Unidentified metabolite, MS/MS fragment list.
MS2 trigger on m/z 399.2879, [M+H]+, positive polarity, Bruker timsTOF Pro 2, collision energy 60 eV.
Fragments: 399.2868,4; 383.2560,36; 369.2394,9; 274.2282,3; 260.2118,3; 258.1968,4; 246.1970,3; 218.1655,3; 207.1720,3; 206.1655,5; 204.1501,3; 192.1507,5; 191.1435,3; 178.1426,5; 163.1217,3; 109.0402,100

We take [M+H]+, so the intact neutral weighs 399.2879 - 1.0073 = 398.2806 Da.
Searched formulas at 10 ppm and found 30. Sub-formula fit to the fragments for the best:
C19H35FN6O2 +0.2 ppm, 97%
C20H39N4O2P -1.1 ppm, 97%
C14H36ClFN10 +2.3 ppm, 88%
C22H34N6O +3.0 ppm, 96%
C21H38N2O5 +6.4 ppm, 91%
Tied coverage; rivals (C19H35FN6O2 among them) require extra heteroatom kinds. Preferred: C22H34N6O, +3.0 ppm, RDBE 9.
My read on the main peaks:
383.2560 C21H31N6O+, loss of CH4
369.2394 C20H29N6O+, loss of C2H6
258.1968 C16H24N3+, loss of C6H11N3O
246.1970 C15H24N3+, loss of C7H11N3O
206.1655 C12H20N3+, loss of C10H15N3O
192.1507 C11H18N3+, loss of C11H17N3O
109.0402 C5H5N2O+, loss of C17H30N4
Substructures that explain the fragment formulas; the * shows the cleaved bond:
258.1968 *C1CCN(c2cc(C(C)(C)C)nc(C(C)C)n2)CC1
192.1507 *N(*)c1cc(C(C)(C)C)nc(C(C)C)n1
109.0402 *C(=O)c1cnn(C)c1
The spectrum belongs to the C22H34N6O compound CC(C)c1nc(N2CCC(CNC(=O)c3cnn(C)c3)CC2)cc(C(C)(C)C)n1.
